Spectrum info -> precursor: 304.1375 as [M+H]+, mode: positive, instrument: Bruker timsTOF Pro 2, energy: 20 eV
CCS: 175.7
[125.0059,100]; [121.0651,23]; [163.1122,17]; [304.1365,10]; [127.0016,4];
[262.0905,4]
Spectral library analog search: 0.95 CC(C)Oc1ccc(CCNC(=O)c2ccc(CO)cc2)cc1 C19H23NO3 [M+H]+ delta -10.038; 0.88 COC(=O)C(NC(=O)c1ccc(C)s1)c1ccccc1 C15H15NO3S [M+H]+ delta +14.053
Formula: C17H21NO2S
Label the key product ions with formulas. 262.0905 C14H16NO2S+; 163.1122 C11H15O+; 125.0059 C6H5OS+; 121.0651 C8H9O+
What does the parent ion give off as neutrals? C3H6 (propene) to 262.0905
Give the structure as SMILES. Cc1ccc(C(=O)NCCc2ccc(OC(C)C)cc2)s1
